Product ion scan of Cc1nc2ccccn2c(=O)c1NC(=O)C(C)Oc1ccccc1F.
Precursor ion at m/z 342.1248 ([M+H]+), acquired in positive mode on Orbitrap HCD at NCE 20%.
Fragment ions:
342.124:1.00;324.114:0.03;231.100:0.15;230.092:0.08;216.077:0.04;203.105:0.03;202.097:0.08;176.082:0.05
